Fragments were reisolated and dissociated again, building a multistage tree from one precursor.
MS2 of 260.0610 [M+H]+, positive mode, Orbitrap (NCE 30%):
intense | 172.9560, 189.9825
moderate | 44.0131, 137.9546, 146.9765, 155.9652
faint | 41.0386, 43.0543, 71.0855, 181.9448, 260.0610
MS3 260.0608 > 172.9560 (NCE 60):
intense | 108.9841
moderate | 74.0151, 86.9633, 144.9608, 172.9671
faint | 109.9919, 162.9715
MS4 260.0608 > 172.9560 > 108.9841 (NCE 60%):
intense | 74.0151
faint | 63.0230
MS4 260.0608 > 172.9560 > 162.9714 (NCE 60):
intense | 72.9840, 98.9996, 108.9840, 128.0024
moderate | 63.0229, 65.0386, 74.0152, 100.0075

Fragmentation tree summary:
C12H16Cl2NO+ -(C5H13N)-> C7H3Cl2O+ -(CHClO)-> C6H2Cl+
What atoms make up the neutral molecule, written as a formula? C12H15Cl2NO
Resolved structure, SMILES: CCCC(C)NC(=O)c1ccc(Cl)c(Cl)c1
